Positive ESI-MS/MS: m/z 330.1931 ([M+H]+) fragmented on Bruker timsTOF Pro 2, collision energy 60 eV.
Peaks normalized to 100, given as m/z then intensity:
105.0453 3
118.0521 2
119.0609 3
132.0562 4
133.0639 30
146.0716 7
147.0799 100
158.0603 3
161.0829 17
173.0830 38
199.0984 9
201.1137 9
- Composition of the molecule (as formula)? C17H23N5O2
- Which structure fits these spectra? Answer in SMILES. COC1CC(C(=O)N2CCCC2)N(c2ccnc3c2cnn3C)C1
